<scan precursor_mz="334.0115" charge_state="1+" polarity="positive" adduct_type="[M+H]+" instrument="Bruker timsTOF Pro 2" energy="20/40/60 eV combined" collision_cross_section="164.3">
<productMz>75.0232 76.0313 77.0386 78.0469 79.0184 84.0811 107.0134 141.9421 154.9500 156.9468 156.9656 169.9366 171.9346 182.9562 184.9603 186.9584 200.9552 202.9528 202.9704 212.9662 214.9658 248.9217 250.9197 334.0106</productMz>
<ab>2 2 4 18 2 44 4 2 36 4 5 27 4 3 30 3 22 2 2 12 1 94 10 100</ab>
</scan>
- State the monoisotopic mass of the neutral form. 333.0034
- What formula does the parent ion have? C12H17BrNO3S+
- Which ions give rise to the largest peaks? 248.9217 C7H6BrO3S+; 184.9603 C7H6BrO+; 169.9366 C6H3BrO+; 156.9656 C6H6Br+; 154.9500 C6H4Br+; 84.0811 C5H10N+; 78.0469 C6H6+; 77.0386 C6H5+
- Give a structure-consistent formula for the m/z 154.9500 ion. C6H4Br+
- Neutral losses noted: C5H11N (piperidine) to 248.9217
- Which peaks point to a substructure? 84.0811 = tetrahydropyridinium (piperidine type); 77.0386 = phenyl
- So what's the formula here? C12H16BrNO3S
- rdbe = 5
- Predicted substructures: methoxy, sulfonamide, benzene ring, piperidine, aryl bromide
- Connectivity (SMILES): COc1cc(S(=O)(=O)N2CCCCC2)ccc1Br
- Which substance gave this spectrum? 1-(4-bromo-3-methoxybenzenesulfonyl)piperidine
